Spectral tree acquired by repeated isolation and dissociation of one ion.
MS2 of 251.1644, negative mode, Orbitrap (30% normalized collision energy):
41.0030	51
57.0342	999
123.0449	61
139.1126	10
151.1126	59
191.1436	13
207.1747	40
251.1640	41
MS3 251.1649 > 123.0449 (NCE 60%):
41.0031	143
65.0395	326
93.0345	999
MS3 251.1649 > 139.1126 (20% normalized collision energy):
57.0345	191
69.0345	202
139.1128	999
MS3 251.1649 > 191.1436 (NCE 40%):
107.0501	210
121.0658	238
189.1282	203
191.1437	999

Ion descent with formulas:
C15H23O3- -(C6H8O2)-> C9H15O-
C15H23O3- -(C2H4O2)-> C13H19O-
Adduct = [M-H]-
Formula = C15H24O3
Class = Fatty Acyls / Fatty acids and conjugates
Smiles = C=C(C=CC(CCC(=O)O)C(C)C)CCC(C)=O
